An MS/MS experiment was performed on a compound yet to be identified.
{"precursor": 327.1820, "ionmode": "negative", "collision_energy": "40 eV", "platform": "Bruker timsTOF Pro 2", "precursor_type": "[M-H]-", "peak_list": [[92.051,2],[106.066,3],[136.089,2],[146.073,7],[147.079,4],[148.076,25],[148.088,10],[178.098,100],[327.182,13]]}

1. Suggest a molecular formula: C18H24N4O2
2. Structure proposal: COCc1n[nH]c(C2CCCCN2C(=O)c2cc(C)ccc2C)n1
3. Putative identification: 1-(2,5-dimethylbenzoyl)-2-[3-(methoxymethyl)-1H-1,2,4-triazol-5-yl]piperidine
